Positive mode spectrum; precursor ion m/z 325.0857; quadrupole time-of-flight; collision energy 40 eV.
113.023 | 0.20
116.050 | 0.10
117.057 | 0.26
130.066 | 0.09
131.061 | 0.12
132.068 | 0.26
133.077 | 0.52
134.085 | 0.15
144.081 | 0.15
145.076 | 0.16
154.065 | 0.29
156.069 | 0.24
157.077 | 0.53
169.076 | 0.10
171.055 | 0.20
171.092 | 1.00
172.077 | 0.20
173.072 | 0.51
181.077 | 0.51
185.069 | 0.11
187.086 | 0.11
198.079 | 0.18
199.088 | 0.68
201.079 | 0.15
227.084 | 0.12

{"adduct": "[M+H]+", "neutral_mass": "324.0780", "candidate_formulas": "C14H16N2O5S (+1.3 ppm), C11H17FN2O6S (-2.2 ppm), C11H18Cl2N4O3 (+8.7 ppm); 86 CHNOPSFCl formulas within 10 ppm", "formula": "C14H16N2O5S", "fragments": "199.088 C12H11N2O+; 171.092 C11H11N2+; 157.077 C10H9N2+", "name": "2-[(1-methanesulfonyl-2,3-dihydro-1H-indol-4-yl)carbamoyl]cyclopropane-1-carboxylic acid", "smiles": "CS(=O)(=O)N1CCc2c(NC(=O)C3CC3C(=O)O)cccc21"}
